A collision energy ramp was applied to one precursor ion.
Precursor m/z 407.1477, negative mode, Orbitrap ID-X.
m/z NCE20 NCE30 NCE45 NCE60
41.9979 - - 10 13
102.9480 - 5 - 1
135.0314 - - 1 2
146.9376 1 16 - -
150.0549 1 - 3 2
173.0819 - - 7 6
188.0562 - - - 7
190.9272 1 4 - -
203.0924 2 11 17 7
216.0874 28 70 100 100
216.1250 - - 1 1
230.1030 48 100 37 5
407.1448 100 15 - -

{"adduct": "[M-H]-", "fragments": "41.9979 CNO-", "formula": "C20H20N6O4", "class": "Benzenoids > Benzene and substituted derivatives > Benzoic acids and derivatives", "smiles": "c1(C(=O)OC)ccc(NC(=O)Cn2cnc3nc(N4CCCC4)ncc3c2=O)cc1"}
